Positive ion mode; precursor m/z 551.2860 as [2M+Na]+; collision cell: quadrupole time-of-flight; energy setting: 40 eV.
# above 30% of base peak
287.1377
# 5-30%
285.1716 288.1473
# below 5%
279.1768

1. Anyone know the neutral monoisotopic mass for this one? 264.1474
2. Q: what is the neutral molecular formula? C14H20N2O3
